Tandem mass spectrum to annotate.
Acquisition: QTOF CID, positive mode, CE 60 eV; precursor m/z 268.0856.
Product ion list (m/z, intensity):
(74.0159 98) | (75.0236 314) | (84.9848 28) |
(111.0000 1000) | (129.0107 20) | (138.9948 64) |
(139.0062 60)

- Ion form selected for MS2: [M+H]+
- State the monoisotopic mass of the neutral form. 267.0775
- Report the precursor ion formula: C12H15ClN3O2+
- Assign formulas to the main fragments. 111.0000 C6H4Cl+; 75.0236 C6H3+; 74.0159 C6H2+
- Peak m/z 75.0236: C6H3+
- The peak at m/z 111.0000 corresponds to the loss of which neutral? C6H11N3O2
- Give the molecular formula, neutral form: C12H14ClN3O2
- Sum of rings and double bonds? 7
- Which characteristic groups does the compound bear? alcohol, aniline nitrogen, benzene ring, aryl chloride
- Deduced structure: CC(CO)N(C)c1nnc(-c2cccc(Cl)c2)o1
